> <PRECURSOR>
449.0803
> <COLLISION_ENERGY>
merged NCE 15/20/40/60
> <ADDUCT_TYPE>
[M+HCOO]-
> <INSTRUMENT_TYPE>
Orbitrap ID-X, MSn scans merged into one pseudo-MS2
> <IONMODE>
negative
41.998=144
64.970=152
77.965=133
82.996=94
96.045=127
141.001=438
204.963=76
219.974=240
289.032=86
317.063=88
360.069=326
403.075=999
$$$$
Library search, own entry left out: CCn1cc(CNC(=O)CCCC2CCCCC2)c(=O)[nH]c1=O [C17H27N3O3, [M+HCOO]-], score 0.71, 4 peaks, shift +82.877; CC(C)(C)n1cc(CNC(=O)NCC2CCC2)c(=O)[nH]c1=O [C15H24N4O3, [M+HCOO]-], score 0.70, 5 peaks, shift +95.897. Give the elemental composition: C14H20N4O6S2. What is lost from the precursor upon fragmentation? CH2O2 (formic acid from the adduct) to 403.075. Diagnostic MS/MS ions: 41.998 = cyanate. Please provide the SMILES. COC(=O)c1csc(S(=O)(=O)N2CCN(C(C)C(=O)NC(N)=O)CC2)c1.
